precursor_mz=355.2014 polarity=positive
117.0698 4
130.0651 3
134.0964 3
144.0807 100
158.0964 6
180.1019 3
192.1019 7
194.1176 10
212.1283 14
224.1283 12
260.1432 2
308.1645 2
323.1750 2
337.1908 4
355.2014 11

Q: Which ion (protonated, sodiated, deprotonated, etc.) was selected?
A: [M+H]+
Q: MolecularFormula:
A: C21H26N2O3
Q: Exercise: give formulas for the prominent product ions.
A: 337.1908 C21H25N2O2+, 224.1283 C12H18NO3+, 212.1283 C11H18NO3+, 194.1176 C11H16NO2+, 192.1019 C11H14NO2+, 158.0964 C11H12N+, 144.0807 C10H10N+, 117.0698 C9H9+
Q: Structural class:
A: Yohimbine alkaloids
Q: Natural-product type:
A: Alkaloids / Tryptophan alkaloids / Yohimbine-like alkaloids
Q: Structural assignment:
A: O(C)C(=O)C1C(O)CCC2CN3CCc4c([nH]c5ccccc45)C3CC21
Q: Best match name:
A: .beta.-Yohimbine
Q: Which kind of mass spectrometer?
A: Orbitrap ID-X
Q: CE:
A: NCE 45%
